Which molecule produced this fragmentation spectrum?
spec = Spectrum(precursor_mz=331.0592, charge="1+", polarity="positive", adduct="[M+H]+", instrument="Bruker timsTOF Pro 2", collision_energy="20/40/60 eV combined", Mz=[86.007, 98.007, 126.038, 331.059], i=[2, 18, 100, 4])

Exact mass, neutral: 330.0508
What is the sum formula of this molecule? C13H15FN2O3S2
Groups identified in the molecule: methoxy; sulfonamide; benzene ring; thiazole; aryl fluoride
Molecule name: 4-fluoro-3-methoxy-N-[1-(1,3-thiazol-2-yl)propyl]benzene-1-sulfonamide
2D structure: c1csc(C(CC)NS(=O)(=O)c2ccc(F)c(OC)c2)n1
